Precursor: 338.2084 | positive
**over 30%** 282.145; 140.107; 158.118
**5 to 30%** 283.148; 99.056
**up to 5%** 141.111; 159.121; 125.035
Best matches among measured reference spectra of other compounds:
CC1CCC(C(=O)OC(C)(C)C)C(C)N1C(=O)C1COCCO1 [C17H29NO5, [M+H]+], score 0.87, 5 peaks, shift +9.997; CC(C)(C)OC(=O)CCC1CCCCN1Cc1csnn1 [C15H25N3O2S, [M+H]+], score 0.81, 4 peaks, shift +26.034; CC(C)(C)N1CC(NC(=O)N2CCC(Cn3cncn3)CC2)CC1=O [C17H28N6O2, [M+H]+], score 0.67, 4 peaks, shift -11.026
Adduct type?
[M+H]+
Elemental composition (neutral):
C17H27N3O4
Report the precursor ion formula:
C17H28N3O4+
Annotation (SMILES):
Cc1cc(NC(=O)N2CCCCC2CCC(=O)OC(C)(C)C)no1
Which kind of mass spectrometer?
Bruker timsTOF Pro 2
Energy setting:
20 eV
Collision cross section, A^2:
182.7
